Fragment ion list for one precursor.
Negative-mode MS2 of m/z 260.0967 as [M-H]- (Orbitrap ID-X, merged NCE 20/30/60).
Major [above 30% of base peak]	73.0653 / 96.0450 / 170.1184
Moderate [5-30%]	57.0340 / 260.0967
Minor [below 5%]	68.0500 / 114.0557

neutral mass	261.1035
precursor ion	C11H18NO4S-
fragments	170.1184 C9H16NO2-, 96.0450 C5H6NO-, 73.0653 C4H9O-
formula	C11H19NO4S
rdbe	3
class	Organic acids and derivatives > Carboxylic acids and derivatives
groups	carboxylic acid, carbamate, thioether
smiles	CC(C)(C)OC(=O)N1CSC(C)(C)C1C(=O)O
